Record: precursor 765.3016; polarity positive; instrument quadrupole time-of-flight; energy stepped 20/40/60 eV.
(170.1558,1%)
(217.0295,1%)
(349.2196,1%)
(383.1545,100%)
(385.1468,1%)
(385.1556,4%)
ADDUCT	[2M+H]+
FORMULA	C20H22N4O2S
GROUPS	sulfonamide, benzene ring
SMILES	CCc1nc2n(n1)CC(NS(=O)(=O)c1ccc(-c3ccccc3)cc1)CC2
